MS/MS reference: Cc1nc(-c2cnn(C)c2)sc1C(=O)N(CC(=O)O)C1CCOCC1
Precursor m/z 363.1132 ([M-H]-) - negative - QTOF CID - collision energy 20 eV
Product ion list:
strong (>30%): 319.1232 [C15H19N4O2S-]
medium (5-30%): 178.0449 [C8H8N3S-] 192.0608 234.0580 363.1121 [C16H19N4O4S-]
weak (<5%): 140.0713 [C7H10NO2-] 212.0757 218.0392 [C10H8N3OS-]
CCS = 197.0
